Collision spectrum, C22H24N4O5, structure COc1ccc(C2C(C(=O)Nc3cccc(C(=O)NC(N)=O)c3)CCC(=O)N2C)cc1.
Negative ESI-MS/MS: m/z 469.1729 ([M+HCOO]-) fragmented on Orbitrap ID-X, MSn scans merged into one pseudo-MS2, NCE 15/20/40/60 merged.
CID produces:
• 41.998:0.15 = CNO-
• 84.045:0.25 = C4H6NO-
• 126.056:0.16 = C6H8NO2-
• 135.056:0.56 = C7H7N2O-
• 145.066:0.08 = C10H9O-
• 146.073:0.05
• 161.035:0.25 = C8H5N2O2-
• 202.087:0.12 = C12H12NO2-
• 295.108:0.05 = C17H15N2O3-
• 380.161:0.60 = C21H22N3O4-
• 406.141:0.11 = C22H20N3O5-
• 423.167:1.00 = C22H23N4O5-
